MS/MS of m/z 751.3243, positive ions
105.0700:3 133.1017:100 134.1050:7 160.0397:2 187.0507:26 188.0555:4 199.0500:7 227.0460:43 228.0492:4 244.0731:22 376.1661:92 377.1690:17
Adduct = [2M+H]+
Formula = C22H21N3O3
Groups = amide, benzene ring, furan, pyrimidine
Smiles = c1(=O)c2oc3ccccc3c2ncn1CC(=O)NC(C)c1cc(C)ccc1C
Instrument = Bruker timsTOF Pro 2
Collision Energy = 60 eV
Ccs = 259.7
